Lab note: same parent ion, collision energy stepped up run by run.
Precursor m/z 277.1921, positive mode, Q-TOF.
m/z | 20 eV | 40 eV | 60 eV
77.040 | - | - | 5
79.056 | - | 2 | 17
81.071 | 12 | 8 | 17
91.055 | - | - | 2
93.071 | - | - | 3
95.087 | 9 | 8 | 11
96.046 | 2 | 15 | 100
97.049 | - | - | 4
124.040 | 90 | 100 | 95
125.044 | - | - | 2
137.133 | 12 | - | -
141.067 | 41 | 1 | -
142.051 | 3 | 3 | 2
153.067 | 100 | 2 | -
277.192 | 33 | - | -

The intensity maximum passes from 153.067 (C7H9N2O2+) at low energy to 96.046 (C5H6NO+) at high energy.
- Give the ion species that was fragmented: [M+H]+
- Assign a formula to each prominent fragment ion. 153.067 C7H9N2O2+; 141.067 C6H9N2O2+; 137.133 C10H17+; 124.040 C6H6NO2+; 96.046 C5H6NO+; 95.087 C7H11+; 81.071 C6H9+; 79.056 C6H7+
- Formula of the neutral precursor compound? C16H24N2O2
- SMILES: CC(C)C1N(C(=O)c2coc(CC)n2)CC12CCCC2
